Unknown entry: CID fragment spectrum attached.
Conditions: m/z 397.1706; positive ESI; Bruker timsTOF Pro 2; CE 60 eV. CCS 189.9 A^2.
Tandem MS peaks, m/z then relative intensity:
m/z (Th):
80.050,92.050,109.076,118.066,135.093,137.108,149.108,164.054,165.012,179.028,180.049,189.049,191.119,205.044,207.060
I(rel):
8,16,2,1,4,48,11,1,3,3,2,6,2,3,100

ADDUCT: [M+H]+
FORMULA: C21H24N4O2S
SMILES: CCN(Cc1ccccn1)C(=O)CCn1cnc2sc3c(c2c1=O)CCCC3
